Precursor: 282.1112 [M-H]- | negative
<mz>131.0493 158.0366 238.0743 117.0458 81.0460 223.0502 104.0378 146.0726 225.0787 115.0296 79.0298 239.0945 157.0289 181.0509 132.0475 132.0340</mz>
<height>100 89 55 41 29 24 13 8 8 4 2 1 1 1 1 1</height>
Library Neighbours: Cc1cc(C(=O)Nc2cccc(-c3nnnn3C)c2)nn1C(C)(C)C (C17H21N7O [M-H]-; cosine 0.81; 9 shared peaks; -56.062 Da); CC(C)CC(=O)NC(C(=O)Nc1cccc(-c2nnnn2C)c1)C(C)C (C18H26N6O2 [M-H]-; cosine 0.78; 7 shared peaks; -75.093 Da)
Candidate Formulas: C13H13N7O (+1.1 ppm), C11H23FNO2PS (+4.8 ppm), C17H17NO3 (-8.4 ppm), C7H18ClN7O3 (+8.9 ppm), C9H19ClFN5O2 (-9.4 ppm); 26 CHNOPSFCl formulas within 10 ppm
Formula: C13H13N7O
Groups: amide, benzene ring, pyrazole
Smiles: Cn1cc(C(=O)Nc2cccc(-c3nnnn3C)c2)cn1
Name: 1-methyl-N-[3-(1-methyl-1H-1,2,3,4-tetrazol-5-yl)phenyl]-1H-pyrazole-4-carboxamide
Instrument: Bruker timsTOF Pro 2
Collision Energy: 40 eV
Ccs: 168.6
